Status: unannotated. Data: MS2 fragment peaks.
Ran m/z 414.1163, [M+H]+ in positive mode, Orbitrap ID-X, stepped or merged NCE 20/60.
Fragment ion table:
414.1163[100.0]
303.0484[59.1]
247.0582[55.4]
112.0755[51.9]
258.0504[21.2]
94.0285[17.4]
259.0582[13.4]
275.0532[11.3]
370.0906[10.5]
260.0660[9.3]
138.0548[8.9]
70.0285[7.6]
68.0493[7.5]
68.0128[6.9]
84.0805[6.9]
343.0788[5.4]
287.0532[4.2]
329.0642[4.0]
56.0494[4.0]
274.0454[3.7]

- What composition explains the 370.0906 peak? C23H16NO2S+
- Which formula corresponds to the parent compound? C25H19NO3S
- Sum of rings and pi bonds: 17
- Predicted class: Benzothiophenes / Dibenzothiophenes
- What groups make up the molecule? aniline nitrogen; benzene ring; morpholine; thiophene
- Compound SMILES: c1(=O)cc(N2CCOCC2)oc2c(-c3cccc4c3sc3ccccc34)cccc12
